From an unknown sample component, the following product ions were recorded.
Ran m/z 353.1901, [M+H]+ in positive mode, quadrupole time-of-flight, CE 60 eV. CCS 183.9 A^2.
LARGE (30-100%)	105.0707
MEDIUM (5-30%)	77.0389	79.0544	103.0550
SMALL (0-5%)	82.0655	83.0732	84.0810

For [M+H]+ the neutral molecule weighs 353.1901 - 1.0073 = 352.1828.
Taking C18H28N2O3S from the 46 candidates at 10 ppm (+2.2 ppm error, RDBE 6).
Annotated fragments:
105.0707 C8H9+, loss of C10H20N2O3S
103.0550 C8H7+, loss of C10H22N2O3S
79.0544 C6H7+, loss of C12H22N2O3S
77.0389 C6H5+, loss of C12H24N2O3S; phenyl
Substructures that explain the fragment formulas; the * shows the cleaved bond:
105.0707 *Cc1ccccc1C
103.0550 *Cc1ccccc1C
79.0544 *c1ccccc1*
77.0389 *c1ccccc1*
Assigned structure Cc1ccccc1CS(=O)(=O)NC1CCN(C(=O)CC(C)C)CC1; molecular formula C18H28N2O3S.
